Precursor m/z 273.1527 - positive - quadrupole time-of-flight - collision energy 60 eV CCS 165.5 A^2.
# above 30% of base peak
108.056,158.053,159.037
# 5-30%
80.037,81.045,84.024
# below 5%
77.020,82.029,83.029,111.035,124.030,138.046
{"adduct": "[M+H]+", "formula": "C12H18F2N4O", "smiles": "Cn1nc(C(=O)N2CCNCC2(C)C)cc1C(F)F"}
